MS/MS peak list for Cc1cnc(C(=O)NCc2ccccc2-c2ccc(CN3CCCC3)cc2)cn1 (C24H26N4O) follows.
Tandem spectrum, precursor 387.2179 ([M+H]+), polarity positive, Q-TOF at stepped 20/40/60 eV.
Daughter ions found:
# TALL, > 30 %
179.0860 [C14H11+]	387.2187 [C24H27N4O+]
# MEDIUM, 5–30 %
178.0783 [C14H10+]	316.1447 [C20H18N3O+]
# SHORT, ≤ 5 %
93.0451 [C5H5N2+]
